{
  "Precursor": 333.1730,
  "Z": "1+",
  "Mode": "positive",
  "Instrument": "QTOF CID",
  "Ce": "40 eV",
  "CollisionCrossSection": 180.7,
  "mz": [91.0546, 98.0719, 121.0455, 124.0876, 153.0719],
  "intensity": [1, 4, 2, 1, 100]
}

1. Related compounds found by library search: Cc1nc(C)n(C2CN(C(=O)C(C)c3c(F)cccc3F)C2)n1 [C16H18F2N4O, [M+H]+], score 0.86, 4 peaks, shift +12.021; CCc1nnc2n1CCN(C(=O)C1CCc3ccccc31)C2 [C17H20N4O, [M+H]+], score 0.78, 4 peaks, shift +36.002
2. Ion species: [M+H]+
3. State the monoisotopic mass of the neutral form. 332.1649
4. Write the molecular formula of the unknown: C17H21FN4O2
5. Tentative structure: COC(C)(C(=O)N1CC(n2nc(C)nc2C)C1)c1ccccc1F
6. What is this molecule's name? 1-[3-(3,5-dimethyl-1H-1,2,4-triazol-1-yl)azetidin-1-yl]-2-(2-fluorophenyl)-2-methoxypropan-1-one
